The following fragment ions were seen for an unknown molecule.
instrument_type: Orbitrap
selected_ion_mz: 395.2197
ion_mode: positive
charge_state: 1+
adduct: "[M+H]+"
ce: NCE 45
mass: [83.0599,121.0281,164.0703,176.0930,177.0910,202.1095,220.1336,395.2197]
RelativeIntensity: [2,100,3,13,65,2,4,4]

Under [M+H]+, neutral M equals 395.2197 - 1.0073 = 394.2124 Da.
There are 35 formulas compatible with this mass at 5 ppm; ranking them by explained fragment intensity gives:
C18H27FN6O3 -1.1 ppm, 100%
C21H26N6O2 +1.8 ppm, 100%
C16H27ClN10 +3.9 ppm, 98%
C19H31N4O3P -2.4 ppm, 93%
Candidate C21H26N6O2 preferred (+1.8 ppm, RDBE 12); candidates such as C18H27FN6O3 achieve the same coverage only with more heteroatom kinds.
Fragment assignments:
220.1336 C13H18NO2+, loss of C8H9N5
177.0910 C11H13O2+, loss of C10H14N6
176.0930 C8H10N5+, loss of C13H17NO2
121.0281 C7H5O2+, loss of C14H22N6
So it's CCCCOc1ccc(C(=O)NCCNc2cc(-n3ccnc3C)ncn2)cc1, which fits C21H26N6O2.
